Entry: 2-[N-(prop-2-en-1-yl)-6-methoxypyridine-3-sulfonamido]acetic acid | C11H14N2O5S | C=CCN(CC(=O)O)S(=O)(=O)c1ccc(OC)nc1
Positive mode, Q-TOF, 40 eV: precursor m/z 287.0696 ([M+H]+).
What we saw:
MZ,abundance,ion
78.0336,6,C5H4N+
80.0492,3,C5H6N+
93.0212,4,C5H3NO+
94.0288,3,C5H4NO+
95.0369,9,C5H5NO+
98.0603,4,C5H8NO+
108.0449,12,C6H6NO+
109.0526,100,C6H7NO+
114.0549,2,C5H8NO2+
126.0553,7,
174.0224,4,C6H8NO3S+
201.0329,7,C7H9N2O3S+
Ion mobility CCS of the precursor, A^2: 158.9
